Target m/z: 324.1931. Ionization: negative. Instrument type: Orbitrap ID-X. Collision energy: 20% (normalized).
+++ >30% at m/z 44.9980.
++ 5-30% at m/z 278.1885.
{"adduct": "[M+HCOO]-", "candidate_formulas": "C15H25N3O2 (+0.8 ppm), C8H25N9S (-1.7 ppm), C12H26FN3O3 (-3.3 ppm), C10H26ClN7 (+3.9 ppm)", "formula": "C15H25N3O2", "groups": "amide; alcohol; pyrrolidine; pyrazole", "smiles": "CCC1CN(C(=O)CC(C)c2c(C)n[nH]c2C)CC1O", "name": "3-(3,5-dimethyl-1H-pyrazol-4-yl)-1-(3-ethyl-4-hydroxypyrrolidin-1-yl)butan-1-one"}
